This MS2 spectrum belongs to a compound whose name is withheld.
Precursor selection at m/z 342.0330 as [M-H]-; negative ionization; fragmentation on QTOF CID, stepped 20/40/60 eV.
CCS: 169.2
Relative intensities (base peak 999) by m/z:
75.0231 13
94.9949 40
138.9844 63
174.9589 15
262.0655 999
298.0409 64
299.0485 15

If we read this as [M-H]-, the neutral should be 342.0330 + 1.0073 = 343.0403 Da.
Of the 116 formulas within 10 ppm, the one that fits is C13H14ClN3O4S (+2.7 ppm, RDBE 8).
The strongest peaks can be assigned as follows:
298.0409 C12H13ClN3O2S-, loss of carbon dioxide (CO2)
262.0655 C12H12N3O2S-, loss of CHClO2
138.9844 C6H3O2S-, loss of C7H10ClN3O2
Fragment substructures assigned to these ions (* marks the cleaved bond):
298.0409 *c1cc(S(=O)(=O)Nc2c(C)nn(C)c2C)ccc1Cl
262.0655 *c1ccc(S(=O)(=O)Nc2c(C)nn(C)c2C)cc1*
Final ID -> Cc1nn(C)c(C)c1NS(=O)(=O)c1ccc(Cl)c(C(=O)O)c1 | C13H14ClN3O4S
